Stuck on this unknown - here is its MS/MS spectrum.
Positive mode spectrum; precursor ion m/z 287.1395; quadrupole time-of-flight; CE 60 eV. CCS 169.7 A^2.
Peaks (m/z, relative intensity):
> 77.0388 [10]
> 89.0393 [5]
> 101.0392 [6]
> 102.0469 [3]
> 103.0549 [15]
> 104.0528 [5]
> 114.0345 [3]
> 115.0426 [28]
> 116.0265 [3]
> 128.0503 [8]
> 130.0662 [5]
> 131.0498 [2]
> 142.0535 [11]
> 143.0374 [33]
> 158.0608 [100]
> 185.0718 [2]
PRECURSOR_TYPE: [M+H]+. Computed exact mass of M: 286.1317. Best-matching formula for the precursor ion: C16H19N2O3+. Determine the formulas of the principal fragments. 158.0608 C10H8NO+; 143.0374 C9H5NO+; 142.0535 C9H6N2+; 115.0426 C8H5N+; 77.0388 C6H5+. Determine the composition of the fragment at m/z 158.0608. C10H8NO+. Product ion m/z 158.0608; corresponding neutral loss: C6H11NO2. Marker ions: 77.0388 = phenyl. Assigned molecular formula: C16H18N2O3. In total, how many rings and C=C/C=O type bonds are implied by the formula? 9. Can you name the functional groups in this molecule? amide, methoxy, benzene ring, pyridine. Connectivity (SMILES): COc1ccc2nc(C(=O)NC3(C)CCOC3)ccc2c1. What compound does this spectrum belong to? 6-methoxy-N-(3-methyloxolan-3-yl)quinoline-2-carboxamide.
